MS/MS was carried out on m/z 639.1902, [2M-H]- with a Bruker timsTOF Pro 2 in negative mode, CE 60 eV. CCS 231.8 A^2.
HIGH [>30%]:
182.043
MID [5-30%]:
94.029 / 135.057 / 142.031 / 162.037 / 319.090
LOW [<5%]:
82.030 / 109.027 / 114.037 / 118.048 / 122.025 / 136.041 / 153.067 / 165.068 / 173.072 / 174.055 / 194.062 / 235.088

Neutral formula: C13H15F3N2O4. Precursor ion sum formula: C26H29F6N4O8-. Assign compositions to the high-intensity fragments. 182.043 C6H7F3NO2-, 162.037 C6H6F2NO2-, 94.029 C5H4NO-. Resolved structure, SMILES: Cc1noc(C)c1CC(=O)N1CC(C(=O)O)C(C(F)(F)F)C1.
